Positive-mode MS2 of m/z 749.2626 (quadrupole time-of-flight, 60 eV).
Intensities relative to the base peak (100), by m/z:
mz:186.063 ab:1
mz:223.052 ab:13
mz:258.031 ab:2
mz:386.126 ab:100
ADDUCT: [2M+Na]+
FORMULA: C16H21N5O3S
RDBE: 9
SMILES: O=C(CSc1nnc(-c2ccoc2C)n1C)N1CCN(C(C)=O)CC1
